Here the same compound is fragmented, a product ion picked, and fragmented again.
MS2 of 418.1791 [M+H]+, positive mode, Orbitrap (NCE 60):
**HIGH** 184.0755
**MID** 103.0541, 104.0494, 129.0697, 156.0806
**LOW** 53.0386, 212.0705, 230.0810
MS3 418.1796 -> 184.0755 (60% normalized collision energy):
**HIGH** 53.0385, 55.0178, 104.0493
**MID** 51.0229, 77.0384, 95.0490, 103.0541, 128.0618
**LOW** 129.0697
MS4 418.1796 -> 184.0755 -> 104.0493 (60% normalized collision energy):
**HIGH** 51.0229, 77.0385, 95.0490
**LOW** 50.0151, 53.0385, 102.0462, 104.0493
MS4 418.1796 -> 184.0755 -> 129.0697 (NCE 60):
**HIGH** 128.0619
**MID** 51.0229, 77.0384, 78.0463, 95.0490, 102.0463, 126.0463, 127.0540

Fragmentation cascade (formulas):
C21H28N3O4S+ -(C9H18N2O3S)-> C12H10NO+ -(C2HNO)-> C10H9+
Q: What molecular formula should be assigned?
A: C21H27N3O4S
Q: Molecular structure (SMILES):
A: CCS(=O)(=O)N(C)C1CCN(C(=O)c2nc(-c3ccccc3)oc2C2CC2)CC1
